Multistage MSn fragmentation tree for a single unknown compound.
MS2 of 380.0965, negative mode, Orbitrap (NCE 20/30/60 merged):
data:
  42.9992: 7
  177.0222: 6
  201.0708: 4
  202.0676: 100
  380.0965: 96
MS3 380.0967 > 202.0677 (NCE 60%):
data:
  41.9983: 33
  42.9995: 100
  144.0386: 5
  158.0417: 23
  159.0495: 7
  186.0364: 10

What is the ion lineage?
C19H16BClN3O3- -(C9H7ClN2)-> C10H9BNO3-
Q: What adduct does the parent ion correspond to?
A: [M-H]-
Q: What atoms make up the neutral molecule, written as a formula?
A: C19H17BClN3O3
Q: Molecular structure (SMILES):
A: CC1(C)OB(O)c2cc(NC(=O)c3ccc(-n4cccn4)cc3Cl)ccc21
